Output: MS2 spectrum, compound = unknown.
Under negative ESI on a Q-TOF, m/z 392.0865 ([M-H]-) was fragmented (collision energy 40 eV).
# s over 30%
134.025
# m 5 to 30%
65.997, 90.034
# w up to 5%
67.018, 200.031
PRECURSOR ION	C18H13F3N3O4-
FORMULA	C18H14F3N3O4
RDBE	12
NAME	2-{1-[5-(furan-2-yl)-1,2-oxazol-3-yl]-N-methylformamido}-N-[2-(trifluoromethyl)phenyl]acetamide
SMILES	CN(CC(=O)Nc1ccccc1C(F)(F)F)C(=O)c1cc(-c2ccco2)on1
